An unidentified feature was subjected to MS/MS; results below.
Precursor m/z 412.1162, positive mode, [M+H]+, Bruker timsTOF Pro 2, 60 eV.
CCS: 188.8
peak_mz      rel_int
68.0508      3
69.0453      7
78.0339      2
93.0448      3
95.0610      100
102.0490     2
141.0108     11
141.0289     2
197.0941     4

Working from [M+H]+: M = 412.1162 - 1.0073 = 411.1089 Da.
Accurate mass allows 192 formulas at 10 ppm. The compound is C20H18ClN5O3 (-2.2 ppm, 14 rings plus double bonds).
Can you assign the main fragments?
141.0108 C7H6ClO+, loss of C13H13N5O2
95.0610 C5H7N2+, loss of C15H12ClN3O3
93.0448 C5H5N2+, loss of C15H14ClN3O3
69.0453 C3H5N2+, loss of C17H14ClN3O3
Each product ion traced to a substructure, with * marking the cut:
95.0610 *CCn1ccnc1
93.0448 *CCn1ccnc1
69.0453 *n1ccnc1
Pretty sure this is 5-[({3-chloro-4-[2-(1H-imidazol-1-yl)ethoxy]phenyl}methyl)amino]-1H-indazole-3-carboxylic acid, C20H18ClN5O3, SMILES O=C(O)c1n[nH]c2ccc(NCc3ccc(OCCn4ccnc4)c(Cl)c3)cc12.
